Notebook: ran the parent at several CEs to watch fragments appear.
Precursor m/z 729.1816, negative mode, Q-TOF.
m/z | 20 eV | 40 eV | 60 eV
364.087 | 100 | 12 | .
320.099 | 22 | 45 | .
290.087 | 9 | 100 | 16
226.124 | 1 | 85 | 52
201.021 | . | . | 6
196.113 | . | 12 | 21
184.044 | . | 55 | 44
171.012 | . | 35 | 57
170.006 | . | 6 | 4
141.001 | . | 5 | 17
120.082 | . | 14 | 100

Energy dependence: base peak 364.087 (C17H18NO6S-) at low CE -> 120.082 (C8H10N-) at high CE.
{"adduct": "[2M-H]-", "formula": "C17H19NO6S", "smiles": "O(C)c1cc(S(=O)(=O)N(C)c2cccc(C)c2)cc(C(=O)O)c1OC"}
